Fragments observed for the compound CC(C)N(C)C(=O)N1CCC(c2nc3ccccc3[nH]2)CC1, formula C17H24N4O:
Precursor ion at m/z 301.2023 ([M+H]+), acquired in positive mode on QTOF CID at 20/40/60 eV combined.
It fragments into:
+ (below 5%): [170.084]
++ (5-30%): [132.069, 157.077, 158.084, 169.077, 185.108]
+++ (above 30% of base peak): [228.114, 301.202]
Ion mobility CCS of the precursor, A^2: 172.3
